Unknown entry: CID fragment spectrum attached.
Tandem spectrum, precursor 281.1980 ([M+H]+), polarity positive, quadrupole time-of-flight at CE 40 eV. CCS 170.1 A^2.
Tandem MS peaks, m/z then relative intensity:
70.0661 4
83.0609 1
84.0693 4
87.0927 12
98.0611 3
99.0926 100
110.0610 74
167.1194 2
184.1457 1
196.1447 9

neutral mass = 280.1899
precursor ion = C14H25N4O2+
fragments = 196.1447 C10H18N3O+; 110.0610 C6H8NO+; 99.0926 C5H11N2+; 98.0611 C5H8NO+; 87.0927 C4H11N2+; 84.0693 C4H8N2+; 70.0661 C4H8N+
formula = C14H24N4O2
smiles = Cc1nc(CN2CCN(C(=O)C(C)(C)N)CC2)oc1C
